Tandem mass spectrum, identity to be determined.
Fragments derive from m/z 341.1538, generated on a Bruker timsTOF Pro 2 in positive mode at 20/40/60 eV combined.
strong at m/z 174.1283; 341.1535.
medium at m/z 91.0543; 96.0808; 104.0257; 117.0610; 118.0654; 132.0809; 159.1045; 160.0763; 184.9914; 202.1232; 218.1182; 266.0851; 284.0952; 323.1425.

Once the [M+H]+ adduct is accounted for, M = 341.1538 - 1.0073 = 340.1465 Da.
Exam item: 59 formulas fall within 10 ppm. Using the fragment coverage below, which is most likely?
C15H22FN4O2P +0.2 ppm, 93%
C16H22ClFN4O -0.3 ppm, 93%
C14H18F2N6O2 +1.7 ppm, 94%
C16H24N2O4S +2.5 ppm, 97%
Tied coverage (C16H24N2O4S / C14H18F2N6O2). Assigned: C16H24N2O4S | +2.5 ppm | RDBE 6
Assign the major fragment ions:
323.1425 C16H23N2O3S+, loss of water (H2O)
284.0952 C13H18NO4S+, loss of C3H7N
266.0851 C13H16NO3S+, loss of C3H9NO
202.1232 C13H16NO+, loss of C3H9NO3S
174.1283 C12H16N+, loss of C4H9NO4S
Candidate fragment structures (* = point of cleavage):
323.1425 *C(C)CNS(=O)(=O)c1ccc(C(=O)N2CCCCCC2)cc1
266.0851 *S(=O)(=O)c1ccc(C(=O)N2CCCCCC2)cc1
202.1232 *c1ccc(C(=O)N2CCCCCC2)cc1
Output: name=4-(azepane-1-carbonyl)-N-(2-hydroxypropyl)benzene-1-sulfonamide; formula=C16H24N2O4S; smiles=CC(O)CNS(=O)(=O)c1ccc(C(=O)N2CCCCCC2)cc1
